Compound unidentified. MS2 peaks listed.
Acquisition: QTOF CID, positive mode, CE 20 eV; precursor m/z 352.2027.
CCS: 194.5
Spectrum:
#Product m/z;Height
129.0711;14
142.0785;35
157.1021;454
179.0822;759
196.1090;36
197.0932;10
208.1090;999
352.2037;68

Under [M+H]+, neutral M equals 352.2027 - 1.0073 = 351.1954 Da.
formula_candidates=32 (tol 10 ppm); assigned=C21H25N3O2; error=+2.1 ppm; rdbe=11
Explained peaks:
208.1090 C10H14N3O2+, loss of C11H12
196.1090 C9H14N3O2+, loss of C12H12
179.0822 C9H11N2O2+, loss of C12H15N
157.1021 C12H13+, loss of C9H13N3O2
142.0785 C11H10+, loss of C10H16N3O2
Each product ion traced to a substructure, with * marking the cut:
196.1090 *N(*)C(=O)c1n[nH]c2c1CC(C)OC2C
179.0822 *C(=O)c1n[nH]c2c1CC(C)OC2C
157.1021 *CC=C(CC*)c1cccc(C)c1
Result: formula C21H25N3O2, SMILES Cc1cccc(C2=CCN(C(=O)c3n[nH]c4c3CC(C)OC4C)CC2)c1
